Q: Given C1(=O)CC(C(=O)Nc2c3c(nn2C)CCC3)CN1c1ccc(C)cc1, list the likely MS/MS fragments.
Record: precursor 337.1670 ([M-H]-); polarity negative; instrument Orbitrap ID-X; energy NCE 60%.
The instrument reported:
(41.998, 4%) (53.003, 4%) (80.998, 3%) (106.065, 3%) (107.061, 2%) (120.081, 4%) (134.072, 4%) (136.087, 20%) (158.072, 5%) (160.076, 13%) (174.103, 12%) (190.097, 100%) (218.092, 38%)
